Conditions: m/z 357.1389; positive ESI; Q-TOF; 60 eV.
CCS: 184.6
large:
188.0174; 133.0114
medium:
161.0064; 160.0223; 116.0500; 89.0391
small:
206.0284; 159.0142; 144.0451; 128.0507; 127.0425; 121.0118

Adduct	[M+H]+
Formula	C18H20N4O2S
Smiles	c1(C(=O)N2CCC(NC(=O)NC3CC3)C2)ncsc1-c1ccccc1
